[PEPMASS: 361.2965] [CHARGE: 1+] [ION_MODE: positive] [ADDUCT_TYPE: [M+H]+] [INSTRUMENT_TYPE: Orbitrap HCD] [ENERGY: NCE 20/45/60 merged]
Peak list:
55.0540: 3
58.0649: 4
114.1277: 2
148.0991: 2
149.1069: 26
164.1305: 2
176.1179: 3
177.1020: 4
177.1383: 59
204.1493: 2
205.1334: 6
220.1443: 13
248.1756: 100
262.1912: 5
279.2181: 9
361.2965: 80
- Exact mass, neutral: 360.2889
- Give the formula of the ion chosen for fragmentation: C21H37N4O+
- Which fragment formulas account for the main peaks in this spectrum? 279.2181 C15H27N4O+, 248.1756 C14H22N3O+, 220.1443 C12H18N3O+, 177.1383 C11H17N2+, 149.1069 C9H13N2+
- Assign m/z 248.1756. C14H22N3O+
- Seeing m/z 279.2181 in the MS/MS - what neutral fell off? C6H10
- Formula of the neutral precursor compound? C21H36N4O
- Total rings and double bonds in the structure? 6
- Which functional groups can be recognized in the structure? amide, tertiary amine, aniline nitrogen, pyridine
- Resolved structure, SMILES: CCN(CC)c1cc(CCC(=O)NCCN(C)C2CCCCC2)ccn1
